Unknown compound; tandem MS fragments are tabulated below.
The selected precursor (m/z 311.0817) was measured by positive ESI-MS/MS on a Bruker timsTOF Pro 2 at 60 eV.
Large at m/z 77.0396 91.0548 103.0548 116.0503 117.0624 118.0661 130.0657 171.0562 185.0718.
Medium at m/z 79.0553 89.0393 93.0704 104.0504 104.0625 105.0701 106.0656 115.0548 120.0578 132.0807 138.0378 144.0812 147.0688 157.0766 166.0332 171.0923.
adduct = [M+H]+
formula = C12H14N4O4S
smiles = Cc1cc(NS(=O)(=O)c2cnnn2C)c(C(=O)O)cc1C
